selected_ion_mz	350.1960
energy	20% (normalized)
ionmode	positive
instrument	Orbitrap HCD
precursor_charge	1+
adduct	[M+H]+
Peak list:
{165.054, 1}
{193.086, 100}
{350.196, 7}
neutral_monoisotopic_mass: 349.1889
Determine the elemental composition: C19H27NO5
Precursor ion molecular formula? C19H28NO5+
Name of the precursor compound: ethyl 1-(3,4-diethoxybenzoyl)-3-piperidinecarboxylate
Report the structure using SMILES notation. CCOC(=O)C1CCCN(C(=O)c2ccc(OCC)c(OCC)c2)C1
